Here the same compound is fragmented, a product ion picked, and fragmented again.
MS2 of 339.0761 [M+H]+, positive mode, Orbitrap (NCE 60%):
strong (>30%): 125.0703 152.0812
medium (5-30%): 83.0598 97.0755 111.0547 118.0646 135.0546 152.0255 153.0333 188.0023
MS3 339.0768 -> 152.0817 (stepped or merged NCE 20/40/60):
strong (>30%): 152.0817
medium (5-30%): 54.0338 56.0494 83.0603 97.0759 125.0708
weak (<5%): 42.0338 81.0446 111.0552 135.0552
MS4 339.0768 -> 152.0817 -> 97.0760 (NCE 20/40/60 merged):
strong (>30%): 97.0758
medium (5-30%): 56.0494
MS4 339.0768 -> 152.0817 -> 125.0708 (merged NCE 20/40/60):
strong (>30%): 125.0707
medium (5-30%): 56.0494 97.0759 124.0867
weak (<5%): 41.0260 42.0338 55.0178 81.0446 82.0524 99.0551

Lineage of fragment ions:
C15H17Cl2N4O+ -(C8H7Cl2N)-> C7H10N3O+ -(C2HNO)-> C5H9N2+
C15H17Cl2N4O+ -(C8H7Cl2N)-> C7H10N3O+ -(CHN)-> C6H9N2O+
MolecularFormula:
C15H16Cl2N4O
Elucidated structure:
C1CN(c2nccn(C)c2=O)CCN1c1cccc(Cl)c1Cl
